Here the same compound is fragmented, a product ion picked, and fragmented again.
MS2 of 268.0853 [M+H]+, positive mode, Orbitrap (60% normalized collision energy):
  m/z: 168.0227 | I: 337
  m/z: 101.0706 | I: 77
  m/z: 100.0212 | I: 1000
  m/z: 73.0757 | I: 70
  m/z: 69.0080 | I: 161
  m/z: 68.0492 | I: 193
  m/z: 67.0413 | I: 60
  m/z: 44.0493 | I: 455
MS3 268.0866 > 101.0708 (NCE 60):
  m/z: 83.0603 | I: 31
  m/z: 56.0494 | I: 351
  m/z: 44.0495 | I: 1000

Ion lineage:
C10H14N5O2S+ -(C6H5N3OS)-> C4H9N2O+
1. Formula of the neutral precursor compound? C10H13N5O2S
2. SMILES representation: O=C(Nc1nc(C2CC2)ns1)NC1CCNC1=O
3. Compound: 1-(3-cyclopropyl-1,2,4-thiadiazol-5-yl)-3-(2-oxopyrrolidin-3-yl)urea
